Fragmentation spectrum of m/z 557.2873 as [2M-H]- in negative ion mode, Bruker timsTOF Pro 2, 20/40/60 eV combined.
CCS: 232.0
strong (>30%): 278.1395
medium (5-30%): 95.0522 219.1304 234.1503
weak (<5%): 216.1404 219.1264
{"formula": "C15H21NO4", "smiles": "Cc1cc(C(=O)N2CCCCC2CCC(=O)O)c(C)o1"}
